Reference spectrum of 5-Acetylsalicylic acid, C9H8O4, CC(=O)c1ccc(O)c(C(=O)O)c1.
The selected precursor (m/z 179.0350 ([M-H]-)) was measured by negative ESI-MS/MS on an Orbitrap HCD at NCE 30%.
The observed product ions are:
m/z:93.0341 relInt:22 ann:C6H5O-
m/z:108.0212 relInt:4 ann:C6H4O2-
m/z:120.0212 relInt:5 ann:C7H4O2-
m/z:135.0447 relInt:100 ann:C8H7O2-
m/z:179.0344 relInt:7 ann:C9H7O4-
